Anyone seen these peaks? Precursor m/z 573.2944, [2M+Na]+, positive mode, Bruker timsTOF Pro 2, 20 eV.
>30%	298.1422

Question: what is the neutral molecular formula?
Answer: C16H21NO3
Question: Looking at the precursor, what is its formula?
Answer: C32H42N2NaO6+
Question: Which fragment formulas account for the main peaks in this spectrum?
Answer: 298.1422 C16H21NNaO3+
